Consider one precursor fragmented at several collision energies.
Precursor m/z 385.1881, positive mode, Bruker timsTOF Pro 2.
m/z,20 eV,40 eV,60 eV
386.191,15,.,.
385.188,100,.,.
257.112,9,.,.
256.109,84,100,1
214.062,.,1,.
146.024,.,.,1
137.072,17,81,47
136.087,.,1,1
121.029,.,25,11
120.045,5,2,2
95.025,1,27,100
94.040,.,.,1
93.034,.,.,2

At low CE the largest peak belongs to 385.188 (C20H25N4O4+); by high CE, 95.025 (C4H3N2O+) is largest.
adduct: [M+H]+
fragments: 256.109 C14H14N3O2+; 137.072 C7H9N2O+; 121.029 C7H5O2+; 95.025 C4H3N2O+
formula: C20H24N4O4
smiles: C1CC(C(=O)O)CCN1C(=O)c1ccc(NC(=O)c2ccn(C(C)C)n2)cc1
